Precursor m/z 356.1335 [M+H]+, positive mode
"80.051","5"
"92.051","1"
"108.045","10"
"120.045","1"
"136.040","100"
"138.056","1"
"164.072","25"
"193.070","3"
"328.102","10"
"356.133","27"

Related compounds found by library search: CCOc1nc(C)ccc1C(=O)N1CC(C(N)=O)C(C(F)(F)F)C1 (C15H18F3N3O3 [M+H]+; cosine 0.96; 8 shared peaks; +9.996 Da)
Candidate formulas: C15H16F3N5O2 (+1.7 ppm), C13H21F3N3O3P (-2.9 ppm), C17H17N5O4 (-5.2 ppm); 75 CHNOPSFCl formulas within 10 ppm
Which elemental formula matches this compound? C15H16F3N5O2
Major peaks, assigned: 328.102 C13H13F3N5O2+; 164.072 C9H10NO2+; 136.040 C7H6NO2+
2D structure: CCOc1nc(C)ccc1C(=O)N1CCn2c(nnc2C(F)(F)F)C1
Which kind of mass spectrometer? Bruker timsTOF Pro 2
Energy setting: stepped 20/40/60 eV
Collision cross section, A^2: 176.2
